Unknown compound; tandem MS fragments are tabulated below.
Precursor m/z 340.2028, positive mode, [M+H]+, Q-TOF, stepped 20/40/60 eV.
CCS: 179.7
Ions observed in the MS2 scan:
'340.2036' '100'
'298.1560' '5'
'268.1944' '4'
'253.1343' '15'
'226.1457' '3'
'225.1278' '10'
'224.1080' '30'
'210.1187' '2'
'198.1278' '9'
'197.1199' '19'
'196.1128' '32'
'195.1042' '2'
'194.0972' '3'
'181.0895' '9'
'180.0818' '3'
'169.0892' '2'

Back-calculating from [M+H]+, 340.2028 - 1.0073 yields a neutral mass of 339.1955 Da.
29 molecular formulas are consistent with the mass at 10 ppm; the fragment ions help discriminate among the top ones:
C11H27FN7O2P +2.2 ppm, 77%
C20H25N3O2 +2.5 ppm, 97%
C10H23F2N9O2 +3.7 ppm, 79%
C12H29N5O4S +4.4 ppm, 96%
C13H22FN9O +7.0 ppm, 95%
Tie-break: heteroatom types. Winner C20H25N3O2 (+2.5 ppm, RDBE 10); runner-up C12H29N5O4S needs more element kinds.
The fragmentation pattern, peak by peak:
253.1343 C16H17N2O+, loss of C4H9NO
224.1080 C15H14NO+, loss of C5H12N2O
197.1199 C14H15N+, loss of C6H11N2O2
196.1128 C14H14N+, loss of C6H12N2O2
181.0895 C13H11N+, loss of C7H15N2O2
Structural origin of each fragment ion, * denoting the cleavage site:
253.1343 *CN(*)C(=O)c1c2c(nc3ccc(C)cc13)CCCC2
224.1080 *C(=O)c1c2c(nc3ccc(C)cc13)CCCC2
197.1199 *c1c2c(nc3ccc(C)cc13)CCCC2
196.1128 *c1c2c(nc3ccc(C)cc13)CCCC2
Structure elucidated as c1(C(=O)N(CC(N)=O)C(C)C)c2c(nc3ccc(C)cc13)CCCC2; its formula is C20H25N3O2.
